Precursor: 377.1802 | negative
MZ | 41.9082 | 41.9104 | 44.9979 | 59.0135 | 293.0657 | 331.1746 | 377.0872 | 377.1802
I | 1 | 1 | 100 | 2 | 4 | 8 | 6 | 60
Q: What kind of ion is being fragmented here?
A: [M+HCOO]-
Q: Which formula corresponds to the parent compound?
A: C16H28O7
Q: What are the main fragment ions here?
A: 331.1746 C16H27O7-; 44.9979 CHO2-
Q: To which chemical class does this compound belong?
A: Organic oxygen compounds > Organooxygen compounds
Q: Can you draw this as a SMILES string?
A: CC1(C)OC2(C)CCC1CC2OC1OC(CO)C(O)C(O)C1O
Q: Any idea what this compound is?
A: (1R,4S,6R)-1,3,3-Trimethyl-2-oxabicyclo[2.2.2]oct-6-yl beta-D-glucopyranoside
Q: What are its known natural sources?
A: Atractylodes lancea, Atractylodes japonica, Salvia officinalis, among others
Q: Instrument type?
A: Orbitrap ID-X
Q: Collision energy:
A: NCE 15%
